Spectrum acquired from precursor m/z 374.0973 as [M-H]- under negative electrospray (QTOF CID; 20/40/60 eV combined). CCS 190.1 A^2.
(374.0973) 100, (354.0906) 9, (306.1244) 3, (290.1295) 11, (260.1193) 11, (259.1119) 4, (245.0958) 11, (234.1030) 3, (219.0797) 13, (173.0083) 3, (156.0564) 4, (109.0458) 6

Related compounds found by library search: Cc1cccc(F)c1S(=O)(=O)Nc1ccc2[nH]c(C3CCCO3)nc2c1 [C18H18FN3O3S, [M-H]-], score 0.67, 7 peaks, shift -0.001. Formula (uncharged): C18H18FN3O3S. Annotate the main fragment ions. 354.0906 C18H16N3O3S-, 156.0564 C9H6N3-, 109.0458 C7H6F-. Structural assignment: Cc1cccc(S(=O)(=O)Nc2ccc3[nH]c(C4CCCO4)nc3c2)c1F.
